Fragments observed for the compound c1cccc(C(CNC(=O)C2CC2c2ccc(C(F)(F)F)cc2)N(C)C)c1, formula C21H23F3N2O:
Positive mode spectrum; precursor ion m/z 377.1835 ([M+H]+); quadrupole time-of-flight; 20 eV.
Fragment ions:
Ion m/z|Height
120.0812|312
213.0527|166
332.1258|1000
377.1836|247
Collision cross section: 197.9
